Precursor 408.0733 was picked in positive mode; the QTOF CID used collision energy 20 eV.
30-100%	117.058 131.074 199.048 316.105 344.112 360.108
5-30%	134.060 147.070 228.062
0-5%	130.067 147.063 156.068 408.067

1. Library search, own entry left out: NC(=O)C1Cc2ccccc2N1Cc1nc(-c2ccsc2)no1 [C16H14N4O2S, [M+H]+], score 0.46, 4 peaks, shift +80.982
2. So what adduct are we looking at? [M+H-NH3]+
3. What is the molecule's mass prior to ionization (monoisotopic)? 424.0929
4. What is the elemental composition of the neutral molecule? C17H15F3N6O2S
5. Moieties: aniline nitrogen, sulfonamide, benzene ring, trifluoromethyl
6. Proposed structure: NS(=O)(=O)c1ccc2c(c1)CCN2Cc1nnnn1-c1ccc(C(F)(F)F)cc1
